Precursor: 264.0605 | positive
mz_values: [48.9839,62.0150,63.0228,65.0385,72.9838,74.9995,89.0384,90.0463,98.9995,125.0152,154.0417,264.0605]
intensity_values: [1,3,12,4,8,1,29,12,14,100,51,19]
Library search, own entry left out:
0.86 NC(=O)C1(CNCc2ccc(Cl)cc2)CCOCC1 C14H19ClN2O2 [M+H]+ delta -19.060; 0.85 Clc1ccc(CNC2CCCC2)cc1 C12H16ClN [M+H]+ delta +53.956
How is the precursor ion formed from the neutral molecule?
[M+H]+
Which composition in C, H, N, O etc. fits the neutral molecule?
C14H14ClNS
Top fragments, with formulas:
154.0417 C8H9ClN+, 125.0152 C7H6Cl+, 90.0463 C7H6+, 89.0384 C7H5+
Which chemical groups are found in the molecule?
tertiary amine, benzene ring, thiophene, aryl chloride
Structure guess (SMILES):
c1cccc(Cl)c1CN1CCc2sccc2C1
Name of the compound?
ticlopidine
Instrument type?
Orbitrap ID-X, MSn scans merged into one pseudo-MS2
Which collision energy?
NCE 20/30/40/60 merged
